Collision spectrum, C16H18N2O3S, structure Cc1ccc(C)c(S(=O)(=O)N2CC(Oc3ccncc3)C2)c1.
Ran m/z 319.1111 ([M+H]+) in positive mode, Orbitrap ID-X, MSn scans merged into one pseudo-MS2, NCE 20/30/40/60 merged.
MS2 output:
BIG PEAKS: 105.0696,123.0802,169.0318,224.0740 | MID-SIZE PEAKS: 51.0229,77.0384,79.0540,95.0490,95.0853,103.0540,107.0490,108.0568,133.0758,264.0690,319.1112 | SMALL PEAKS: 67.0541
